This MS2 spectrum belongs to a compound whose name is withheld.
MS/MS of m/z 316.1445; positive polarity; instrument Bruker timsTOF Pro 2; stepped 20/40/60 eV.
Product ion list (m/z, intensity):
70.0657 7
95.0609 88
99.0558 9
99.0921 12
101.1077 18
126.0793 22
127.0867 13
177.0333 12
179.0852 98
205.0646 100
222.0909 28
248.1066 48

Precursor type [M+H]+; M(neutral) = 316.1445 - 1.0073 = 315.1372 Da.
35 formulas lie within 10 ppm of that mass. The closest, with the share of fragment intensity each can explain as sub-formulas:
C20H17N3O +0.2 ppm, 100%
C12H21N5O3S +2.3 ppm, 100%
C13H14FN9 +5.1 ppm, 100%
Although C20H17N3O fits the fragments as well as C12H21N5O3S does, the formula is C12H21N5O3S (+2.3 ppm, RDBE 5).
Annotated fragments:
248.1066 C9H18N3O3S+, loss of C3H4N2
222.0909 C7H16N3O3S+, loss of C5H6N2
205.0646 C7H13N2O3S+, loss of C5H9N3
179.0852 C6H15N2O2S+, loss of C6H7N3O
177.0333 C5H9N2O3S+, loss of C7H13N3
127.0867 C6H11N2O+, loss of C6H11N3O2S
101.1077 C5H13N2+, loss of C7H9N3O3S
99.0921 C5H11N2+, loss of C7H11N3O3S
95.0609 C5H7N2+, loss of C7H15N3O3S
Substructure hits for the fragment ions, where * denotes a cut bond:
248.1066 *C(C)NC(=O)N1CCCN(S(C)(=O)=O)CC1
222.0909 *NC(=O)N1CCCN(S(C)(=O)=O)CC1
205.0646 *C(=O)N1CCCN(S(C)(=O)=O)CC1
179.0852 *N1CCCN(S(C)(=O)=O)CC1
These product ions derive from C1CN(S(C)(=O)=O)CCCN1C(=O)NC(C)c1cn[nH]c1, molecular formula C12H21N5O3S.
